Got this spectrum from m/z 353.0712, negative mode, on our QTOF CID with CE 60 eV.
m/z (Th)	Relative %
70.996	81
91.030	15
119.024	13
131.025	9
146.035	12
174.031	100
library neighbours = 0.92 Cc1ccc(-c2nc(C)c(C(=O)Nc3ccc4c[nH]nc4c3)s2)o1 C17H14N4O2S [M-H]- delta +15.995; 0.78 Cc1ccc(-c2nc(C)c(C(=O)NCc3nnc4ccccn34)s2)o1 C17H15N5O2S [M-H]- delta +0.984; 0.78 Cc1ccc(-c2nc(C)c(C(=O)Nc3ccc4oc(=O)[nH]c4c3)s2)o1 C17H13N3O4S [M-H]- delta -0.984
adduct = [M-H]-
candidate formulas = C13H19FO8S (0.0 ppm), C17H14N4O3S (-0.5 ppm), C12H21Cl2N4O2P (+1.6 ppm), C12H14F4N4O2S (+3.2 ppm), C14H13ClF2N6O (-6.4 ppm); 125 CHNOPSFCl formulas within 10 ppm
formula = C17H14N4O3S
smiles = c1(C(=O)Nc2ccc3[nH]c(=O)[nH]c3c2)sc(-c2ccc(C)o2)nc1C
name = 4-methyl-2-(5-methylfuran-2-yl)-N-(2-oxo-2,3-dihydro-1H-1,3-benzodiazol-5-yl)-1,3-thiazole-5-carboxamide
